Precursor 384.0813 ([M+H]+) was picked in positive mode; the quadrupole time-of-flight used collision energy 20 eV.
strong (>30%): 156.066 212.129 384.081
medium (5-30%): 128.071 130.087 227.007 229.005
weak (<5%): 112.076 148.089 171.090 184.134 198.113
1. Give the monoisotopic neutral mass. 383.0732
2. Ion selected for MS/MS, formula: C17H23BrNO4+
3. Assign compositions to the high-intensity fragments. 227.007 C10H12BrO+, 212.129 C11H18NO3+, 198.113 C10H16NO3+, 156.066 C7H10NO3+, 148.089 C10H12O+, 130.087 C6H12NO2+, 128.071 C6H10NO2+, 112.076 C6H10NO+
4. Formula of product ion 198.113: C10H16NO3+
5. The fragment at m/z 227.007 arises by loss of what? C7H11NO3
6. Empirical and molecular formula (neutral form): C17H22BrNO4
7. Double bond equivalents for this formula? 7
8. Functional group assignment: carboxylic acid; amide; benzene ring; piperidine; aryl bromide
9. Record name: 1-[2-(2-bromophenoxy)-3-methylbutanoyl]piperidine-4-carboxylic acid
10. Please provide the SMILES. CC(C)C(Oc1ccccc1Br)C(=O)N1CCC(C(=O)O)CC1
